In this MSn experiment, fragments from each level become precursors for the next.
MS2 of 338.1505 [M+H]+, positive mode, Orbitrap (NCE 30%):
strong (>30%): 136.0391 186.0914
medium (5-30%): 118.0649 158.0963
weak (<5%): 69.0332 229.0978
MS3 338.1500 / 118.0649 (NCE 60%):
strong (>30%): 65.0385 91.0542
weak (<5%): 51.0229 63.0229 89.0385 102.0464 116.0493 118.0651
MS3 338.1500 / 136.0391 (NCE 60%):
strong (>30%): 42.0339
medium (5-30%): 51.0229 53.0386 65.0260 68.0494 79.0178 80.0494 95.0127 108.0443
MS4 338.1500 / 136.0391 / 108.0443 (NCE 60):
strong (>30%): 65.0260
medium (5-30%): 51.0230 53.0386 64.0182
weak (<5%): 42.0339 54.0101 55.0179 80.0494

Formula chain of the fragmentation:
C19H20N3O3+, minus C11H12N2O3 gives C8H8N+
C19H20N3O3+, minus C12H14N2O gives C7H6NO2+, minus CO gives C6H6NO+
So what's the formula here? C19H19N3O3
Inferred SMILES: Cc1ccc(-c2nc(CCNC(=O)c3ccc(=O)n(C)c3)co2)cc1
